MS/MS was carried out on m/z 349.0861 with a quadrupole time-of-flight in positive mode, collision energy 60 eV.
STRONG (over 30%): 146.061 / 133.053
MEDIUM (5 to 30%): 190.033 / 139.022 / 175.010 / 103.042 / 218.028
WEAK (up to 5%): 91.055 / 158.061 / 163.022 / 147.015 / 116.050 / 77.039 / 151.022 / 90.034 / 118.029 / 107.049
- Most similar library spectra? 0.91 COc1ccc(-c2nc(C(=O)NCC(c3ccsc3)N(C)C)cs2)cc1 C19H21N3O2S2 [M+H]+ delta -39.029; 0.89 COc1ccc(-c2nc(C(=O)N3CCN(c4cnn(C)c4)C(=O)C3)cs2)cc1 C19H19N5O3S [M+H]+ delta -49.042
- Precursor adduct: [M+H]+
- Neutral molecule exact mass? 348.0780
- Formulas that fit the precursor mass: C13H14F6O4 (-2.3 ppm), C16H16N2O5S (+2.4 ppm), C22H11F3O (+7.5 ppm); 113 CHNOPSFCl formulas within 10 ppm
- Which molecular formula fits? C16H16N2O5S
- Which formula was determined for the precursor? C16H17N2O5S+
- Assign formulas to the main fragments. 218.028 C11H8NO2S+, 190.033 C10H8NOS+, 175.010 C9H5NOS+, 147.015 C8H5NS+, 91.055 C7H7+
- In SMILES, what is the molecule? COc1ccc(-c2nc(C(=O)N3CCOCC3C(=O)O)cs2)cc1
